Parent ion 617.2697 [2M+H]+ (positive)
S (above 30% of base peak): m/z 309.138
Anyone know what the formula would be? C14H20N4O2S
MS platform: Bruker timsTOF Pro 2
CE: 20 eV
Collision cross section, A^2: 253.1
